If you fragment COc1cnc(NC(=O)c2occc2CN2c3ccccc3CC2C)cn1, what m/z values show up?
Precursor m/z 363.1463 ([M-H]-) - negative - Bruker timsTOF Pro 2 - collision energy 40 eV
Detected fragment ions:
109.028 40
116.050 41
130.067 25
132.082 37
136.015 100
142.066 26
144.082 98
170.062 13
187.039 13
196.078 45
202.062 18
215.034 35
217.050 12
230.057 23
304.108 15
333.099 67
Ion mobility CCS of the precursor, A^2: 192.2
